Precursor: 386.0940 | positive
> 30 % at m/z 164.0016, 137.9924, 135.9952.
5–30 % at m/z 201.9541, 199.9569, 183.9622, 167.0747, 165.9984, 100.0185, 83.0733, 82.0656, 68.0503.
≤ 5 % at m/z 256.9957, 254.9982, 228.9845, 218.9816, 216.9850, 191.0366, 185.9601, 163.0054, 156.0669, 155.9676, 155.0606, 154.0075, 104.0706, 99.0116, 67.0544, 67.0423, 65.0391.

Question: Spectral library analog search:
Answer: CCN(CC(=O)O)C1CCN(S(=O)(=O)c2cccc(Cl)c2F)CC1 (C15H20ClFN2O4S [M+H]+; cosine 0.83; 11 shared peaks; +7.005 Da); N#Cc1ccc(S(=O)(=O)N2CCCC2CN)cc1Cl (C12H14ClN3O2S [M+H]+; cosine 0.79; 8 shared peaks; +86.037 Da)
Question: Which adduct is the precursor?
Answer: [M+H]+
Question: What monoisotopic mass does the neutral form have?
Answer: 385.0863
Question: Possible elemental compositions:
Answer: C16H20ClN3O4S (+1.1 ppm), C13H18ClF2N3O6 (+3.9 ppm), C14H11N9O5 (-4.1 ppm); 161 CHNOPSFCl formulas within 10 ppm
Question: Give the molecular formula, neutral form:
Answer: C16H20ClN3O4S
Question: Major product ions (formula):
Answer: 199.9569 C7H3ClNO2S+, 135.9952 C7H3ClN+, 100.0185 C7H2N+
Question: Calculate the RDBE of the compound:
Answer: 8
Question: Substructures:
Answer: carboxylic acid; tertiary amine; nitrile; sulfonamide; benzene ring; piperidine; aryl chloride
Question: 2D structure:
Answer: CCN(CC(=O)O)C1CCN(S(=O)(=O)c2cc(Cl)ccc2C#N)CC1
Question: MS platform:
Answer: Bruker timsTOF Pro 2
Question: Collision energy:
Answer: 60 eV
Question: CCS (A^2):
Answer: 188.6
